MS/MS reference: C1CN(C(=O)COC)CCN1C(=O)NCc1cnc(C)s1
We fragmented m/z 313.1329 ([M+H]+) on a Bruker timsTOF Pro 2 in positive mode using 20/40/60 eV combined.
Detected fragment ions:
Peak m/z & abundance & label \\
313.133 & 24 & C13H21N4O3S+ \\
202.119 & 24 & C8H16N3O3+ \\
185.092 & 14 & C8H13N2O3+ \\
159.113 & 14 & C7H15N2O2+ \\
155.028 & 17 & C6H7N2OS+ \\
125.072 & 15 & C6H9N2O+ \\
112.022 & 100 & C5H6NS+ \\
100.022 & 10 & C4H6NS+ \\
